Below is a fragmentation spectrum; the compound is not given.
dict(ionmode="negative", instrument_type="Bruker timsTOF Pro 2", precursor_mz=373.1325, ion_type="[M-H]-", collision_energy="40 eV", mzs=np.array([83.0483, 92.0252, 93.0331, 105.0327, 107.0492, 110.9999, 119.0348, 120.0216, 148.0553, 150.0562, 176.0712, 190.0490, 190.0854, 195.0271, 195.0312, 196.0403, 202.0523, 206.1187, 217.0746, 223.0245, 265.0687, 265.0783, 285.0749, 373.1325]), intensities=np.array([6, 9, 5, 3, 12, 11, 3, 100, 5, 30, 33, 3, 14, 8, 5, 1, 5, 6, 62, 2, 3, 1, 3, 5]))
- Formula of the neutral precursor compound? C20H23ClN2O3
- Please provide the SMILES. COc1ccc(C(=O)NC(C(=O)NCc2ccccc2Cl)C(C)C)cc1
